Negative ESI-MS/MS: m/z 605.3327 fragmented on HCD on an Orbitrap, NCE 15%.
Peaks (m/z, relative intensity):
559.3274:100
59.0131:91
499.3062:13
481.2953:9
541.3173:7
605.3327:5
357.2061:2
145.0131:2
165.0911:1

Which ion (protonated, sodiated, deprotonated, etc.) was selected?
[M+HCOO]-
Based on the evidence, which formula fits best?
C32H48O8
Molecular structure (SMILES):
CC(=O)OC(C)(C)CCC(=O)C(C)(O)C1C(O)CC2(C)C3CC=C4C(CC(O)C(=O)C4(C)C)C3(C)C(=O)CC12C
Which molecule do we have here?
Dihydrocucurbitacin b
